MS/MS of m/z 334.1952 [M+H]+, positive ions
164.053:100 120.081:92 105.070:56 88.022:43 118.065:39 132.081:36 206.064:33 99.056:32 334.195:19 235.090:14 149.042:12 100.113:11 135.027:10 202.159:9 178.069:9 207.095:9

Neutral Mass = 333.1875
Formula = C18H27N3OS
Smiles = O=C(NCc1ccccc1CN1CCCCC1C)C1CSCN1
Instrument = Bruker timsTOF Pro 2
Collision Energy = 40 eV
Ccs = 177.5
